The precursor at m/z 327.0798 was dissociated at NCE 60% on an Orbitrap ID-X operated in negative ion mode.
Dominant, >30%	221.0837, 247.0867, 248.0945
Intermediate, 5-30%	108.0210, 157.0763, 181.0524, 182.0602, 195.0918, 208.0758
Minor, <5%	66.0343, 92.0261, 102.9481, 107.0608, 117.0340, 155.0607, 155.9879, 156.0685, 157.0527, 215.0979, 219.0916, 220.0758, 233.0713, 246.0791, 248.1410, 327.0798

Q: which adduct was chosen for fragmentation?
[M-H]-
Neutral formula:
C17H16N2O3S
Top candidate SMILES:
O(C)c1ccc(S(=O)(=O)Nc2ccc(-n3cccc3)cc2)cc1
